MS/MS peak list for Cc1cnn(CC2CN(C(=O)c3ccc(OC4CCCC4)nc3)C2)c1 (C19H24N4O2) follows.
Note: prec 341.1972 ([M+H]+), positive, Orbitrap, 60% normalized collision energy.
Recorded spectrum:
big peaks, 30-100% | 122.0236 [C6H4NO2+] / 153.1023
mid-size peaks, 5-30% | 70.0651 [C4H8N+] / 83.0603 [C4H7N2+] / 95.0603 [C5H7N2+] / 123.0917 [C7H11N2+] / 135.0917 [C8H11N2+] / 151.0502 [C7H7N2O2+] / 178.0977 [C9H12N3O+] / 191.0816 [C10H11N2O2+]
small peaks, 0-5% | 152.1182 [C8H14N3+] / 273.1350 [C14H17N4O2+]
